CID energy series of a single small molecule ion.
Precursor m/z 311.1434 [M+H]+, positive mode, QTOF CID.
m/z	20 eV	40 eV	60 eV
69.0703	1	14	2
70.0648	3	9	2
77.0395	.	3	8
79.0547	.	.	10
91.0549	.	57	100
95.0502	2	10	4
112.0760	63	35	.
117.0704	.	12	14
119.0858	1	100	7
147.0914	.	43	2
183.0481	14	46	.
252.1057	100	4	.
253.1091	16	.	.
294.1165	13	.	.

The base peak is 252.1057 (C13H18NO2S+) when the collision energy is low and 91.0549 (C7H7+) when it is high.
Question: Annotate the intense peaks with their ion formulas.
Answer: 294.1165 C15H20NO3S+, 252.1057 C13H18NO2S+, 183.0481 C9H11O2S+, 119.0858 C9H11+, 117.0704 C9H9+, 112.0760 C6H10NO+, 91.0549 C7H7+, 69.0703 C5H9+
Question: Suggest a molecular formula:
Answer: C15H22N2O3S
Question: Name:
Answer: 2-{1-[4-(propan-2-yl)benzenesulfonamido]cyclobutyl}acetamide
Question: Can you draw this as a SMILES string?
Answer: C1CCC1(CC(N)=O)NS(=O)(=O)c1ccc(C(C)C)cc1
